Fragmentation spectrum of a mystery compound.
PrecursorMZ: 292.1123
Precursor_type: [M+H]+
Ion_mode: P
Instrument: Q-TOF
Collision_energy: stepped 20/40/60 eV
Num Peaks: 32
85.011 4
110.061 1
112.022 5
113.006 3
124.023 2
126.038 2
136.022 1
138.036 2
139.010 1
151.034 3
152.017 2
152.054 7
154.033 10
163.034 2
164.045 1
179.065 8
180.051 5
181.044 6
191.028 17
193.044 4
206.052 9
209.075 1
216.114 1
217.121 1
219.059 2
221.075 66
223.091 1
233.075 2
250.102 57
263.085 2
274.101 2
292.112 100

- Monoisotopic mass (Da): 291.1041
- Fragment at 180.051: C9H10NOS+
- Formula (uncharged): C14H17N3O2S
- In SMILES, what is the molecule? CC(=O)N1CCC(c2nc(-c3c(C)noc3C)cs2)C1
